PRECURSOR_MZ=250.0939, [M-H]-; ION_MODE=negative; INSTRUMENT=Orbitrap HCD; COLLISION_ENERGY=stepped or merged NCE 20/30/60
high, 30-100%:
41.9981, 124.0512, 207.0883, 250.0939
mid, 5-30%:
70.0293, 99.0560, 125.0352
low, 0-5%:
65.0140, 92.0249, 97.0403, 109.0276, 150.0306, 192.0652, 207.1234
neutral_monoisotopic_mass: 251.1018. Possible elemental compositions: C10H21NO2S2 (-0.8 ppm), C10H13N5O3 (-2.6 ppm), C9H17NO7 (+2.7 ppm), C10H16ClF2N3 (+4.4 ppm); 6 CHNOPSFCl formulas within 5 ppm. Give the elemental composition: C10H13N5O3. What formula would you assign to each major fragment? 207.0883 C9H11N4O2-; 124.0512 C5H6N3O-; 99.0560 C4H7N2O-; 70.0293 C3H4NO-; 41.9981 CNO-. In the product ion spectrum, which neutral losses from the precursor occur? CHNO (isocyanic acid) to 207.0883. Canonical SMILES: COc1nccc(NC(=O)N2CCNC(=O)C2)n1.
